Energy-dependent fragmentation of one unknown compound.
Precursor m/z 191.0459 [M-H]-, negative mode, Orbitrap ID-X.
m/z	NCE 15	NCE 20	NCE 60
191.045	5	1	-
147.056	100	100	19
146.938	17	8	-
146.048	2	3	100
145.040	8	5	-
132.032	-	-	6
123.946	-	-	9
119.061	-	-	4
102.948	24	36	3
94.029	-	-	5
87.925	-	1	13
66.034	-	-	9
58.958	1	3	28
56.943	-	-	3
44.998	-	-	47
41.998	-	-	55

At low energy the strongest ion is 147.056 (C8H7N2O-), but at high energy 146.048 (C8H6N2O-) outgrows it.
Write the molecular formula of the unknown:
C9H8N2O3
SMILES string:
O=C(O)Cc1ccc2[nH]c(=O)[nH]c2c1
